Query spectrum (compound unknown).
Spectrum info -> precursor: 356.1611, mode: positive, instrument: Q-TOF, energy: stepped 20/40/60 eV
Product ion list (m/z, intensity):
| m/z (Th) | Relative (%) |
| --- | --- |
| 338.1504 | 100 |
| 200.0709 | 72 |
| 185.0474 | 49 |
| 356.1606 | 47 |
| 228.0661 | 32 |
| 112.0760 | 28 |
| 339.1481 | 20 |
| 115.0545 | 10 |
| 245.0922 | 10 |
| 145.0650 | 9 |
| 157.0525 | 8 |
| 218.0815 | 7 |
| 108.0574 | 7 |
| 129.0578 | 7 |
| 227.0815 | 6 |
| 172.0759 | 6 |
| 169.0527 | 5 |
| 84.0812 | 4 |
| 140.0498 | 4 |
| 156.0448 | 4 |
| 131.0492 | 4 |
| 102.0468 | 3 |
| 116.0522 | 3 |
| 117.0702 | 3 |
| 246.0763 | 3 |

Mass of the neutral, [M+H]+ basis: 356.1611 - 1.0073 = 355.1538 Da
Of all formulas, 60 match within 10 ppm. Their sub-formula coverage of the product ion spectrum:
C12H21N9O2S -0.2 ppm, 92%
C19H21N3O4 +1.7 ppm, 94%
C14H22ClN7O2 +4.1 ppm, 73%
C13H22N7O3P +4.6 ppm, 86%
C12H18FN9O3 +6.1 ppm, 94%
Coverage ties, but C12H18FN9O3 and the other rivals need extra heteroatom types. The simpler C19H21N3O4 is right (+1.7 ppm; RDBE 11).
Annotated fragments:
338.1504 C19H20N3O3+, loss of water (H2O)
228.0661 C13H10NO3+, loss of C6H12N2O
200.0709 C12H10NO2+, loss of C7H12N2O2
185.0474 C11H7NO2+, loss of C8H15N2O2
112.0760 C6H10NO+, loss of C13H12N2O3
Likely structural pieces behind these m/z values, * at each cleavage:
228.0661 *C(=O)c1ccc(Oc2cccc(OC)c2)cn1
200.0709 *c1ccc(Oc2cccc(OC)c2)cn1
185.0474 *Oc1cccc(Oc2ccc(*)nc2)c1
112.0760 *C1CCC(=O)NC1C
Confirmed: COc1cccc(Oc2ccc(C(=O)NC3CCC(=O)NC3C)nc2)c1 (C19H21N3O4).
